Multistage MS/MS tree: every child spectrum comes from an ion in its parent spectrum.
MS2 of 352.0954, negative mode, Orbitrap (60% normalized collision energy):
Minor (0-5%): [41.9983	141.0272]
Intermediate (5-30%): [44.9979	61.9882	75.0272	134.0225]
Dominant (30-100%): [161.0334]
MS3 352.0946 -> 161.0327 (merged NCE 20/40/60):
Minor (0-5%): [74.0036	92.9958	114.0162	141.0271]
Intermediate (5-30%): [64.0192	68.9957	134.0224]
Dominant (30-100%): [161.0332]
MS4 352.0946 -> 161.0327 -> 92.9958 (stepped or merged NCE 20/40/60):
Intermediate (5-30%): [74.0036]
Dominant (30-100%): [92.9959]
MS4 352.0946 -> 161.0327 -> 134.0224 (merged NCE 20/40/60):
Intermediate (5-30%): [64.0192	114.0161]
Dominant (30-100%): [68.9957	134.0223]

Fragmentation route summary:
C13H17F3N3O3S- -(C7H13NO3S)-> C6H4F3N2- -(CHN)-> C5H3F3N-
{"adduct": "[M+HCOO]-", "formula": "C12H16F3N3OS", "smiles": "CC(C)SCCNC(=O)Nc1cc(C(F)(F)F)ccn1"}
